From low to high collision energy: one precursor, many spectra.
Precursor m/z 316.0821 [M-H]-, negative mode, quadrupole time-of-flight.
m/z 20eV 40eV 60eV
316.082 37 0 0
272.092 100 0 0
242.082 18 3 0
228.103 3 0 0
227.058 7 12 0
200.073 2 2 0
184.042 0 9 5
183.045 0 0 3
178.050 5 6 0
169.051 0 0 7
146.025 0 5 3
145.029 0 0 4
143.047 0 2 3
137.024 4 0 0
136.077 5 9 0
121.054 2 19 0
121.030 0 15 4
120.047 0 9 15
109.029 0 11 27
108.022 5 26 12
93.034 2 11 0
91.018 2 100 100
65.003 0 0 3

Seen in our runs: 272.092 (C15H14NO4-) tops the low-energy scan, 91.018 (C6H3O-) tops the high-energy scan.
{"fragments": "272.092 C15H14NO4-, 242.082 C14H12NO3-, 121.054 C7H7NO-, 121.030 C7H5O2-, 120.047 C7H6NO-, 109.029 C6H5O2-, 108.022 C6H4O2-, 93.034 C6H5O-", "formula": "C16H15NO6", "smiles": "Cc1oc(CN(C)C(=O)c2cccc3c2OCO3)cc1C(=O)O", "name": "5-{[1-(1,3-dioxaindan-4-yl)-N-methylformamido]methyl}-2-methylfuran-3-carboxylic acid"}
